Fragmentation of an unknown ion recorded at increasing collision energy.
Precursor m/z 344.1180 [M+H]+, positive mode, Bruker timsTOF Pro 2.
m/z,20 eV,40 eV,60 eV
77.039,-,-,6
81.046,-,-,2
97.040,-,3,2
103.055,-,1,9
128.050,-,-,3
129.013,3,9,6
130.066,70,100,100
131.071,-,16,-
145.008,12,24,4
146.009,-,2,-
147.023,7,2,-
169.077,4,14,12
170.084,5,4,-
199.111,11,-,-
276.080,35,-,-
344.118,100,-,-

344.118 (C16H18N5O2S+) is most intense at low collision energy but is overtaken by 130.066 (C9H8N+) at high collision energy.
Neutral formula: C16H17N5O2S. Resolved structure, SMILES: Cn1cc(S(=O)(=O)N2CC(n3ccnc3)Cc3ccccc32)cn1.
